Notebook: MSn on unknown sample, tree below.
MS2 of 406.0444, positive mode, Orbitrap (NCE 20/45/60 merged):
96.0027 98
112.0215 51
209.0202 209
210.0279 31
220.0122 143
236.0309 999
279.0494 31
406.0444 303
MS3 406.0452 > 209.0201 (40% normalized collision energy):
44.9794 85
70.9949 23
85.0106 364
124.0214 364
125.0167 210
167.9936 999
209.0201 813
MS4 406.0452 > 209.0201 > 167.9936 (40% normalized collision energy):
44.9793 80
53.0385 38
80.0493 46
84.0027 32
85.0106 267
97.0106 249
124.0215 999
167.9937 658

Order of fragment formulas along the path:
C18H17ClN3O2S2+ -(C9H8ClNO2)-> C9H9N2S2+ -(C2H3N)-> C7H6NS2+
ADDUCT: [M+H]+
FORMULA: C18H16ClN3O2S2
SMILES: c1(-c2nc3c(s2)CN(C(=O)COc2ccc(Cl)cc2)CC3)csc(C)n1
NAME: GNF-Pf-2618
